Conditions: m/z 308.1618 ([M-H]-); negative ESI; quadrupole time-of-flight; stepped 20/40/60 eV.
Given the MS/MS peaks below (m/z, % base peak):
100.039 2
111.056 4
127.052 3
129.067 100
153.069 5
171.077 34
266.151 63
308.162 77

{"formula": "C15H23N3O4", "rdbe": "6", "groups": "amide; alcohol; pyrrolidine", "smiles": "CCc1noc(CC)c1CNC(=O)C1CC(O)CN1C(C)=O"}
